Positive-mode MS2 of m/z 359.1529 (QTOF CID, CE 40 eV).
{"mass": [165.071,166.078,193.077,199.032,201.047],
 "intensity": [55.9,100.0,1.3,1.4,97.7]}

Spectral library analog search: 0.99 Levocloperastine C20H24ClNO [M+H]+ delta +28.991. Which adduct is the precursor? [M+H]+. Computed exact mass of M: 358.1448. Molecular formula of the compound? C20H23ClN2O2. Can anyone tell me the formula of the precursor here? C20H24ClN2O2+. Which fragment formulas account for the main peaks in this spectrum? 201.047 C13H10Cl+; 166.078 C13H10+; 165.071 C13H9+. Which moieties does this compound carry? carboxylic acid, tertiary amine, benzene ring, piperazine, aryl chloride. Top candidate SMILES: O=C(O)CCN1CCN(C(c2ccccc2)c2ccccc2Cl)CC1.
